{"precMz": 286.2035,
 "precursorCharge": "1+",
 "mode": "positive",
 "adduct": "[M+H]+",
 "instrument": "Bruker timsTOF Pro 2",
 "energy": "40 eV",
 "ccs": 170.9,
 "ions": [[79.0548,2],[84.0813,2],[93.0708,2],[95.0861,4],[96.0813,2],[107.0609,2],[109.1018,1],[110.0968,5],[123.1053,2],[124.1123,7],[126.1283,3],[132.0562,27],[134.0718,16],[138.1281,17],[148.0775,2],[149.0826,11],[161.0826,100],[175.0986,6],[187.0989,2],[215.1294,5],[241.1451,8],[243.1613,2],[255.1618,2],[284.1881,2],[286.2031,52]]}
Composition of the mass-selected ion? C16H24N5+. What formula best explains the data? C16H23N5. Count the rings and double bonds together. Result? 8. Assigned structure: n1c(C)nc(N2CCC3(CCCN(C)C3)C2)c2cc[nH]c12.
